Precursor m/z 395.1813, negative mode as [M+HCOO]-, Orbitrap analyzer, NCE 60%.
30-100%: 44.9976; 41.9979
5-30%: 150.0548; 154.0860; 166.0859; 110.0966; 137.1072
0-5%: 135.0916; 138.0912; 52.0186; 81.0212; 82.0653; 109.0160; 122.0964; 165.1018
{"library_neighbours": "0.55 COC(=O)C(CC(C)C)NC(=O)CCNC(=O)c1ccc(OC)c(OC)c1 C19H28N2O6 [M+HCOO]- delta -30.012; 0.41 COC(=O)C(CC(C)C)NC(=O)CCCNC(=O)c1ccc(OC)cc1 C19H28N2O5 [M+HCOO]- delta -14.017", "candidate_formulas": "C18H26N2O5 (-3.1 ppm), C17H32FO2PS (-3.9 ppm), C22H26N2S (+4.1 ppm), C24H24F2 (-4.3 ppm); 19 CHNOPSFCl formulas within 5 ppm", "formula": "C18H26N2O5", "diagnostic_ions": "41.9979 = cyanate", "rdbe": "7", "smiles": "COC(=O)C(CC(C)C)NC(=O)CCNC(=O)c1cccc(OC)c1", "name": "methyl N-)(3-methoxyphenyl)carbonyl(-beta-alanylleucinate"}
